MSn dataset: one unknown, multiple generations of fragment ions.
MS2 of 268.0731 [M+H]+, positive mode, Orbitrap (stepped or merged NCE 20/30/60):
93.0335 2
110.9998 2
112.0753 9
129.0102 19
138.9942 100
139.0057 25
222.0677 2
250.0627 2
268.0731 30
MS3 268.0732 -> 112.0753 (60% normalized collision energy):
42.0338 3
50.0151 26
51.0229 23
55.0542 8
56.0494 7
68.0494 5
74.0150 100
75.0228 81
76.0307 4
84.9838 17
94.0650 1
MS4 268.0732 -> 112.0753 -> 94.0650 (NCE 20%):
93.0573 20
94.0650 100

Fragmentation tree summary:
C13H15ClNO3+ -(C7H5ClO2)-> C6H10NO+ -(H2O)-> C6H8N+
Formula	C13H14ClNO3
Smiles	c1cc(Cl)ccc1C(=O)N1CCC(C(=O)O)CC1
